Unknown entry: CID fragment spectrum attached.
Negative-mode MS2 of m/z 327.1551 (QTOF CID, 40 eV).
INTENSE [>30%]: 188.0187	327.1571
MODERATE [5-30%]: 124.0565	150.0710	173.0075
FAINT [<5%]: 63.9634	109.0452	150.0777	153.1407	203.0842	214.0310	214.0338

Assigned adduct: [M-H]-. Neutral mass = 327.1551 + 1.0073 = 328.1624 Da.
Candidates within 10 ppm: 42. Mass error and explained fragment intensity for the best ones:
C14H19F3N6 +0.1 ppm, 98%
C10H25ClN6O4 -0.6 ppm, 85%
C16H25FN2O2S +0.9 ppm, 99%
C9H22F2N8OS +5.6 ppm, 97%
Checked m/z 63.9634 again - fits O2S- under C16H25FN2O2S, nothing fits under C14H19F3N6.
Formula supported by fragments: C16H25FN2O2S, +0.9 ppm, RDBE 5.
With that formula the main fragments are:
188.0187 C7H7FNO2S-, loss of C9H17N
173.0075 C7H6FO2S-, loss of C9H18N2
109.0452 C7H6F-, loss of C9H18N2O2S
With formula C16H25FN2O2S, the structure that explains the spectrum is Cc1cc(S(=O)(=O)NC2CC(C)(C)NC(C)(C)C2)ccc1F.
